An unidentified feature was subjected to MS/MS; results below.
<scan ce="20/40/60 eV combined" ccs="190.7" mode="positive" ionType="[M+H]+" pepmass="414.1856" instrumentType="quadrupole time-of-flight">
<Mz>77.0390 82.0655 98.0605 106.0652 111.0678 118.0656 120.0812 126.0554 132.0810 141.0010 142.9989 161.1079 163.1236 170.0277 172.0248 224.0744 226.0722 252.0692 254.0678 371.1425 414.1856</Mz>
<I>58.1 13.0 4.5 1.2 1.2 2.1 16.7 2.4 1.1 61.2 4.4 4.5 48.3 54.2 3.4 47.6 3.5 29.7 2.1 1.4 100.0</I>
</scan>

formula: C22H27N3O3S
groups: amide, aniline nitrogen, sulfonamide, benzene ring, piperidine, piperazine
smiles: O=C(C1CCN(S(=O)(=O)c2ccccc2)CC1)N1CCN(c2ccccc2)CC1
